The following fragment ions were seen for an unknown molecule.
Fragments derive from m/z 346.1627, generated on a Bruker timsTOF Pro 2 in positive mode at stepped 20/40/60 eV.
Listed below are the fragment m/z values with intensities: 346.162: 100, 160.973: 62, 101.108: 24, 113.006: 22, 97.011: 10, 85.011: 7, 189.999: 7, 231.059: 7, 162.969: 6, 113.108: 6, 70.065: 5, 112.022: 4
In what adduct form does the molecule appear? [M+H]+. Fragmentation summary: 189.999 C6H8NO2S2+; 160.973 C5H5O2S2+; 113.108 C6H13N2+; 112.022 C5H6NS+; 101.108 C5H13N2+; 97.011 C5H5S+; 85.011 C4H5S+; 70.065 C4H8N+. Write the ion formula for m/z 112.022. C5H6NS+. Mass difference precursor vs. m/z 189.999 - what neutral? C9H20N2. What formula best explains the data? C15H27N3O2S2. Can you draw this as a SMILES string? N1(C(CNS(=O)(=O)c2ccc(C)s2)C(C)C)CCN(C)CC1. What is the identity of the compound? 5-methyl-N-[3-methyl-2-(4-methylpiperazin-1-yl)butyl]thiophene-2-sulfonamide.
